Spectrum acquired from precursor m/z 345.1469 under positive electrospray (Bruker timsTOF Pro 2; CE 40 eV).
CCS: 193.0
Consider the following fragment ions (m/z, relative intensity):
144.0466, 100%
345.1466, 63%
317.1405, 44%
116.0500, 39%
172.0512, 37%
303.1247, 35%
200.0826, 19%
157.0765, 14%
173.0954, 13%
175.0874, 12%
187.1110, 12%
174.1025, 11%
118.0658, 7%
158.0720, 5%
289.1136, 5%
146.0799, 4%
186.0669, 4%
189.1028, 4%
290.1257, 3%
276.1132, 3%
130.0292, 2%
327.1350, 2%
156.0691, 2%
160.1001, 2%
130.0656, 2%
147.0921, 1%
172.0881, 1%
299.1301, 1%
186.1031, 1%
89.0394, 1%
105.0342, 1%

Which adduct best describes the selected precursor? [M+H]+. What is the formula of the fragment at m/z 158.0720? C9H8N3+. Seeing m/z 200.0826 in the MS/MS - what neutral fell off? C8H7N3. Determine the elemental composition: C19H16N6O. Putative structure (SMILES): Cn1ccnc1-c1cccc(NC(=O)c2cccc(-c3ncn[nH]3)c2)c1. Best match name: N-[3-(1-methyl-1H-imidazol-2-yl)phenyl]-3-(1H-1,2,4-triazol-5-yl)benzamide.
